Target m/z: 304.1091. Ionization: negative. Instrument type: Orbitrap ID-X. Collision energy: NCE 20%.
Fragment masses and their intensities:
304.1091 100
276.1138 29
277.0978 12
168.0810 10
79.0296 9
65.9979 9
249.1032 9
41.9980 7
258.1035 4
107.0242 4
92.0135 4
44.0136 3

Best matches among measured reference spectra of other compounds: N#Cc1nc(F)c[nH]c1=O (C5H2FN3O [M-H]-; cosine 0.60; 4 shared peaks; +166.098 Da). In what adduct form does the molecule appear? [M-H]-. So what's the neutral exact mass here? 305.1164. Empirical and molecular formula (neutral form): C18H15N3O2. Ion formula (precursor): C18H14N3O2-. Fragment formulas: 277.0978 C17H13N2O2-, 276.1138 C17H14N3O-, 168.0810 C12H10N-. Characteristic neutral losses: CHN (hydrogen cyanide) to 277.0978, CO (carbon monoxide) to 276.1138. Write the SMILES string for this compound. O=C(NN=Cc1ccoc1)c1cc(C2CC2)nc2ccccc12.
